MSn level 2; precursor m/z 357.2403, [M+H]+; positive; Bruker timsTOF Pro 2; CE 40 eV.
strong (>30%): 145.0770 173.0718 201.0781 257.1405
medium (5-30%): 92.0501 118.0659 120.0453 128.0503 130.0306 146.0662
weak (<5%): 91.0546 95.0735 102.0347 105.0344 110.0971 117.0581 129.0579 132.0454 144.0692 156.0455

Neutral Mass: 356.2325
Precursor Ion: C19H29N6O+
Fragments: 257.1405 C14H17N4O+, 201.0781 C10H9N4O+, 173.0718 C10H9N2O+, 145.0770 C9H9N2+, 120.0453 C7H6NO+
Formula: C19H28N6O
Rdbe: 9
Groups: amide; tertiary amine; aniline nitrogen; benzene ring; piperazine
Smiles: CN1CCN(C(=O)c2ccc(NCc3cn(C(C)(C)C)nn3)cc2)CC1
Name: N-[(1-tert-butyl-1H-1,2,3-triazol-4-yl)methyl]-4-(4-methylpiperazine-1-carbonyl)aniline
